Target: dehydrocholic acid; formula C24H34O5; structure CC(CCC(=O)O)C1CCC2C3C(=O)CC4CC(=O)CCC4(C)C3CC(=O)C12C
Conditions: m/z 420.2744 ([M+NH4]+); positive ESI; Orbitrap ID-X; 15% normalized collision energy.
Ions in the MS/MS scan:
mz,intensity
339.233,12
367.226,22
385.237,100
403.248,55
